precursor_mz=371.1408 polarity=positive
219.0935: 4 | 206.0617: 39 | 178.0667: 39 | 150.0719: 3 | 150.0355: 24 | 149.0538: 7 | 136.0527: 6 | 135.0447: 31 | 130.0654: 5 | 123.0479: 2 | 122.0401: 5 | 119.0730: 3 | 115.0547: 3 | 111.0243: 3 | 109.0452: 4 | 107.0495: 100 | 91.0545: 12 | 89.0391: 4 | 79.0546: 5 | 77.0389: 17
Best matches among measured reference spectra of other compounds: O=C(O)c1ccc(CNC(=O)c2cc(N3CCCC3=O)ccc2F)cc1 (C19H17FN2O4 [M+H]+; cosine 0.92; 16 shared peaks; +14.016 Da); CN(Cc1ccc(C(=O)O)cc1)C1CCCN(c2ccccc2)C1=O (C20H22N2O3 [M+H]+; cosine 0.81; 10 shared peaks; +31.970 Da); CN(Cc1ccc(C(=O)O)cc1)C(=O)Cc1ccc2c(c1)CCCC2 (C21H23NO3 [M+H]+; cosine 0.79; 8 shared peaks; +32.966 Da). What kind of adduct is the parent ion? [M+H]+. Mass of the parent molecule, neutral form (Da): 370.1329. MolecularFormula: C20H19FN2O4. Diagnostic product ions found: 109.0452 = fluorobenzyl, 91.0545 = benzyl/tropylium, 77.0389 = phenyl. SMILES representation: CN(Cc1ccc(C(=O)O)cc1)C(=O)c1cc(N2CCCC2=O)ccc1F. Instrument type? Bruker timsTOF Pro 2. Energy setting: 60 eV. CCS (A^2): 187.2.
